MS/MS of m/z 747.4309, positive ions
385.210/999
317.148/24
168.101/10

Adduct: [2M+Na]+
Formula: C20H30N2O4
Smiles: COCC1CN(C(=O)NCc2ccccc2OC2CCCC2)CC(C)O1
Instrument: Bruker timsTOF Pro 2
Collision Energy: stepped 20/40/60 eV
Ccs: 271.0
